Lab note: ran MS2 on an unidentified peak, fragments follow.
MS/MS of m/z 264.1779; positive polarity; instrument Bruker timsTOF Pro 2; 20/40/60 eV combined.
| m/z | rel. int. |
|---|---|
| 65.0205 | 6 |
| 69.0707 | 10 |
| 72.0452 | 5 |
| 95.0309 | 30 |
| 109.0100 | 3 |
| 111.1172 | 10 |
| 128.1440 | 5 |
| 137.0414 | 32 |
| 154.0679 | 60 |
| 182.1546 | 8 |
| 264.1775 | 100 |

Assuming [M+H]+, what neutral mass results? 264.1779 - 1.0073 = 263.1706 Da.
Q: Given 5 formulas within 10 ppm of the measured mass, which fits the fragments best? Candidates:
C13H23F2NO2 +3.6 ppm, 91%
C13H26FNOS -4.9 ppm, 14%
C16H22FNO +7.9 ppm, 14%
Note: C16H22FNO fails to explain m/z 65.0205, but C13H23F2NO2 accounts for it as C2H3F2+.
Note: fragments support C13H23F2NO2 best. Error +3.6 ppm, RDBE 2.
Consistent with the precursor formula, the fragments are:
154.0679 C5H10F2NO2+, loss of C8H14
137.0414 C5H7F2O2+, loss of C8H17N
111.1172 C8H15+, loss of C5H9F2NO2
95.0309 C3H5F2O+, loss of C10H19NO
69.0707 C5H9+, loss of C8H15F2NO2
Parts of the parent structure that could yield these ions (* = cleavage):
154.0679 *NC(=O)CCOCC(F)F
137.0414 *C(=O)CCOCC(F)F
111.1172 *C1CCC(C)C(C)C1
95.0309 *COCC(F)F
Match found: C13H23F2NO2 / CC1CCC(NC(=O)CCOCC(F)F)CC1C
